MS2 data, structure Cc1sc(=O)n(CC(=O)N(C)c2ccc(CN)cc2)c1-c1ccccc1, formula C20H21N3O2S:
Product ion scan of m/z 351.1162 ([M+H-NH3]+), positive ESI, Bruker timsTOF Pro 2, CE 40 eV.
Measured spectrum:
**dominant (> 30 %)** 176.053 [C10H10NS+]
**intermediate (5–30 %)** 120.081 [C8H10N+], 144.082 [C10H10N+], 147.027, 149.042, 174.039 [C10H8NS+], 178.050, 204.048 [C11H10NOS+]
**minor (≤ 5 %)** 115.055, 133.088 [C9H11N+], 134.018, 148.035, 174.078
CCS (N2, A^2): 180.6
